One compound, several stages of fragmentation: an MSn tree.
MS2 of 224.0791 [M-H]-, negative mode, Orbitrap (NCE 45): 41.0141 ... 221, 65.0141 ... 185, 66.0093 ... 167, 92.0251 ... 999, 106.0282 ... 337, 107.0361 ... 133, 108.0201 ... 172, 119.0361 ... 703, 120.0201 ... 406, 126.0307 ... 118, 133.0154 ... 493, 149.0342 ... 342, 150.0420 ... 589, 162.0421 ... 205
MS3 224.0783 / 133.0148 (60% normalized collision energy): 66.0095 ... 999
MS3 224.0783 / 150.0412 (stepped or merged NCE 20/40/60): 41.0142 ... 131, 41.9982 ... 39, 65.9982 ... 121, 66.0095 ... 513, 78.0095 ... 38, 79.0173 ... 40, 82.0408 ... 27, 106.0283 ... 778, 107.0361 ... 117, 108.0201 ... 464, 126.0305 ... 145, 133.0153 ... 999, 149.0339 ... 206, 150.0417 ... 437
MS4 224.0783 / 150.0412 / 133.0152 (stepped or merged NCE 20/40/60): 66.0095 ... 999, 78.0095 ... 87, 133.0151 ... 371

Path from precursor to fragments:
C8H10N5O3-, minus C3H9NO2 gives C5HN4O-
C8H10N5O3-, minus C3H6O2 gives C5H4N5O-, minus H3N gives C5HN4O-
1. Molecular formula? C8H11N5O3
2. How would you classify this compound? Purines and purine derivatives
3. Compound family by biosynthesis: Alkaloids / Pseudoalkaloids / pteridine alkaloids
4. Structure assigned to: acyclovir
5. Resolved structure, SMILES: Nc1nc(=O)c2ncn(COCCO)c2[nH]1
6. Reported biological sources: Epicoccum nigrum
